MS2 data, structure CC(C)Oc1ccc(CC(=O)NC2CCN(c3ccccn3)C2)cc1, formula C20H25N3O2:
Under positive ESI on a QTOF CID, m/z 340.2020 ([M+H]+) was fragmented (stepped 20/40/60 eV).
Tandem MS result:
strong (>30%): 107.050 147.092 340.202
medium (5-30%): 77.039 78.034 119.061 132.068 164.119
weak (<5%): 131.062 145.076
Collision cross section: 187.2
